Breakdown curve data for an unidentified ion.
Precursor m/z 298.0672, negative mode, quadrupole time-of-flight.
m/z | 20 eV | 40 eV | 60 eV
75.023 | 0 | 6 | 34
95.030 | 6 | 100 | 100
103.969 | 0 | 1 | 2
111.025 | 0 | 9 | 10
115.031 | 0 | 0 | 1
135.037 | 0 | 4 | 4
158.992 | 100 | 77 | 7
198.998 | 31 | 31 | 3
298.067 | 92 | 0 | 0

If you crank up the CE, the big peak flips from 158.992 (C6H4FO2S-) to 95.030 (C6H4F-).
Fragmented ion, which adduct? [M-H]-
Interpreted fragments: 158.992 C6H4FO2S-, 95.030 C6H4F-, 75.023 C6H3-
Molecular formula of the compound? C12H14FN3O3S
Annotation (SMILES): CC(C)(C)c1nc(NS(=O)(=O)c2cccc(F)c2)no1
